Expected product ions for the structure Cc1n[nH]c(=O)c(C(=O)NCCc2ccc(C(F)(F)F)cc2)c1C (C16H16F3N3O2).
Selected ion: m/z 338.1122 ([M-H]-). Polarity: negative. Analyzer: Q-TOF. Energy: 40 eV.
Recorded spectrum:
strong (>30%): 123.057 [C6H7N2O-]
medium (5-30%): 148.051 [C7H6N3O-] 166.063 [C7H8N3O2-]
weak (<5%): 95.061 [C5H7N2-] 159.040 159.044 [C8H6F3-]
CCS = 180.3
